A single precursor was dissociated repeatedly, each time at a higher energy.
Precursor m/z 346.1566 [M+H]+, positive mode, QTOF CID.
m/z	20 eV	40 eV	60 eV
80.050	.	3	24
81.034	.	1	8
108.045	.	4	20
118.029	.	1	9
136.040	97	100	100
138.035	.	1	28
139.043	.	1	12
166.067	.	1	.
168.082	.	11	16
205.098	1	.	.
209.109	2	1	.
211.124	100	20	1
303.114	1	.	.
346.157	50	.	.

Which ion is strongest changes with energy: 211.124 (C11H16FN2O+) at the low end, 136.040 (C7H6NO2+) at the high end.
Fragments: 211.124 C11H16FN2O+; 168.082 C9H11FNO+; 139.043 C7H6FNO+; 138.035 C7H5FNO+; 136.040 C7H6NO2+; 108.045 C6H6NO+; 80.050 C5H6N+
Formula: C18H20FN3O3
Smiles: COc1cc(F)ccc1N1CCN(C(=O)c2c[nH]c(=O)cc2C)CC1
